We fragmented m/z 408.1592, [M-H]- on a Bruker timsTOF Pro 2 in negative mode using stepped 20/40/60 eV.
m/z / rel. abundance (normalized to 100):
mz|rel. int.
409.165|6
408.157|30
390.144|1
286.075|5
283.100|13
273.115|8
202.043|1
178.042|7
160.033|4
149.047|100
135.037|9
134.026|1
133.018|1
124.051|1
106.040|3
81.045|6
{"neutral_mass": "409.1663", "formula": "C20H20FN7O2", "groups": "amide, benzene ring, imidazole, pyrazole, aryl fluoride", "name": "6-fluoro-4-{2-[5-(1-methyl-1H-pyrazol-4-yl)-1,2,4-oxadiazol-3-yl]azepane-1-carbonyl}-1H-1,3-benzodiazole", "smiles": "Cn1cc(-c2nc(C3CCCCCN3C(=O)c3cc(F)cc4[nH]cnc34)no2)cn1"}
